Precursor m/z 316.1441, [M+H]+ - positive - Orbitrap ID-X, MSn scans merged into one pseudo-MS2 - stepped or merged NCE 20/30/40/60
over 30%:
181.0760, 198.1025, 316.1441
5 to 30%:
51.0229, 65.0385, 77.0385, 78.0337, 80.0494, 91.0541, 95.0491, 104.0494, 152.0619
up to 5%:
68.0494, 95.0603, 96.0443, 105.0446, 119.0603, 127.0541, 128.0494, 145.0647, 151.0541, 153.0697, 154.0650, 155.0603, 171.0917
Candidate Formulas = C13H27Cl2NO3 (+0.1 ppm), C20H17N3O (-1.1 ppm), C15H17F4N3 (+3.1 ppm), C17H18FN3O2 (-4.7 ppm); 18 CHNOPSFCl formulas within 5 ppm
Formula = C20H17N3O
Fragments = 198.1025 C12H12N3+; 181.0760 C12H9N2+; 91.0541 C7H7+
Rdbe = 14
Smiles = O=C(Cc1ccccc1)NN=C(c1ccccc1)c1cccnc1
